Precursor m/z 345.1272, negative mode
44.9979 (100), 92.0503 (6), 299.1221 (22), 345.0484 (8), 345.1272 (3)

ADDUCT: [M+HCOO]-
NEUTRAL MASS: 300.1296
FORMULA: C17H20N2OS
FRAGMENTS: 299.1221 C17H19N2OS-; 92.0503 C6H6N-
NEUTRAL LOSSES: CH2O2 (formic acid from the adduct) to 299.1221
SMILES: O=C(NCC1(c2cccs2)CCCC1)Nc1ccccc1
INSTRUMENT: Orbitrap ID-X
COLLISION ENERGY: NCE 15%
